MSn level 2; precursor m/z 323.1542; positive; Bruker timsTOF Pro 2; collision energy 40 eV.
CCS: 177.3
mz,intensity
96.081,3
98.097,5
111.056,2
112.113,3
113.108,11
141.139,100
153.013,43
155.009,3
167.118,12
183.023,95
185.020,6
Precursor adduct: [M+H]+. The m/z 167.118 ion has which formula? C9H15N2O+. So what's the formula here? C15H22N4O2S. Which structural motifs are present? tertiary amine; urea; pyrrolidine; thiazole. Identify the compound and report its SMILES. CN1C2CCC1CN(C(=O)Nc1nc3c(s1)COCC3)CC2.
